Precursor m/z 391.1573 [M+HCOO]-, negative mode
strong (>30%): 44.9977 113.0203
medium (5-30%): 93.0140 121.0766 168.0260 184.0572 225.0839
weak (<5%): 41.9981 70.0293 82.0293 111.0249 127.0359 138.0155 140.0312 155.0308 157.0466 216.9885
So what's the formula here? C18H20F2N4O. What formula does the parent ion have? C19H21F2N4O3-. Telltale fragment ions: 41.9981 = cyanate. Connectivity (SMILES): O=C(CN1CCn2nc(C3CC3)cc2C1)NCc1cc(F)cc(F)c1. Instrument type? Orbitrap ID-X. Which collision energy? 60% (normalized).
